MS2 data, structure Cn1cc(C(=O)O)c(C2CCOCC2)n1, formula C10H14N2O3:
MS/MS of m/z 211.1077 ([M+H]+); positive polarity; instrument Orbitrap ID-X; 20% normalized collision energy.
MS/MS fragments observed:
Peak	mz	Int.	assignment
1	137.107	5	C8H13N2+
2	147.091	39	C9H11N2+
3	163.086	12	C9H11N2O+
4	165.102	20	C9H13N2O+
5	175.086	22	C10H11N2O+
6	181.097	4	C9H13N2O2+
7	193.097	100	C10H13N2O2+
8	211.108	23	C10H15N2O3+
